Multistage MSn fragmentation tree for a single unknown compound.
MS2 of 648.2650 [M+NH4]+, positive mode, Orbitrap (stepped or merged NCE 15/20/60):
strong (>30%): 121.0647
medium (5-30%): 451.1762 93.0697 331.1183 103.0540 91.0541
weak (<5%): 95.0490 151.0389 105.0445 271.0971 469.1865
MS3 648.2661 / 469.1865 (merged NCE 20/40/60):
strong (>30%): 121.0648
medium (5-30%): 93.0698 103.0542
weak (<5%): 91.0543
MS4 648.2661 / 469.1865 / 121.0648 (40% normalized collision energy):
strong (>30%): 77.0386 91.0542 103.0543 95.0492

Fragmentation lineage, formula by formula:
C32H42NO13+, minus C6H13NO5 gives C26H29O8+, minus C18H20O7 gives C8H9O+
1. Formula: C32H38O13
2. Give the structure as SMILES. O1C(CO)C(O)C(O)C(O)C1OC1OC=C(C(=O)OCCc2ccc(O)cc2)C(CC(=O)OCCc2ccc(O)cc2)C1=CC
